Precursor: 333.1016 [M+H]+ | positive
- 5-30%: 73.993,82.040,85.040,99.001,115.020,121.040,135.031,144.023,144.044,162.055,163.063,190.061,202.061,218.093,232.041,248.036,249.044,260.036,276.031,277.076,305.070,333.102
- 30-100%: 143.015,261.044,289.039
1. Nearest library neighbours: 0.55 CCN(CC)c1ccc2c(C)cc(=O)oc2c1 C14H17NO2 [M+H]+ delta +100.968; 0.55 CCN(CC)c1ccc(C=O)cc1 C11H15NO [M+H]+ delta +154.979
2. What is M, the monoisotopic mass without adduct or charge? 332.0943
3. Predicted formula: C15H16N4O3S
4. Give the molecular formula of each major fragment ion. 305.070 C13H13N4O3S+, 289.039 C12H9N4O3S+, 277.076 C12H13N4O2S+, 276.031 C11H8N4O3S+, 261.044 C11H9N4O2S+, 249.044 C10H9N4O2S+
5. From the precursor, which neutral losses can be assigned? C2H4 (ethylene) to 305.070
6. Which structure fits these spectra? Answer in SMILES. CCOc1cccc(-c2nn3c(=O)c(C)nnc3s2)c1OCC
7. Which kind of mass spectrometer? Orbitrap ID-X
8. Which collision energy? NCE 45
